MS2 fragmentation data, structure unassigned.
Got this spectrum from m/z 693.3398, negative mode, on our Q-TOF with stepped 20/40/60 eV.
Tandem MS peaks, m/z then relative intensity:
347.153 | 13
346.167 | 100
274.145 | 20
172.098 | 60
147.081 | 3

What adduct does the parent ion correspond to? [2M-H]-
Monoisotopic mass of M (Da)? 347.1733
The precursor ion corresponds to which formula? C38H49N2O10-
Top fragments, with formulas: 346.167 C19H24NO5-; 274.145 C16H20NO3-; 172.098 C8H14NO3-; 147.081 C10H11O-
Fragment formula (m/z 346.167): C19H24NO5-
From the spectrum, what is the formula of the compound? C19H25NO5
double_bond_equivalents: 8
What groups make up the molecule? carboxylic acid; amide; benzene ring
SMILES: O=C(O)CCN(C(=O)CC1CCOc2ccccc21)C1CCOCC1
